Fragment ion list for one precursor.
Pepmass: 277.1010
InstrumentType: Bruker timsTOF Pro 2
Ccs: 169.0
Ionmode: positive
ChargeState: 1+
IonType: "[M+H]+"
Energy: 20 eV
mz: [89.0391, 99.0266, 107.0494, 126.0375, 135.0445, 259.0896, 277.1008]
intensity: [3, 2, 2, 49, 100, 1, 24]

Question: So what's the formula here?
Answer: C14H16N2O2S
Question: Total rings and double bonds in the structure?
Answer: 8
Question: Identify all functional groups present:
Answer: amide, alcohol, benzene ring, thiazole
Question: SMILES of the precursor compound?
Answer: CCc1cnc(CNC(=O)c2cccc(CO)c2)s1
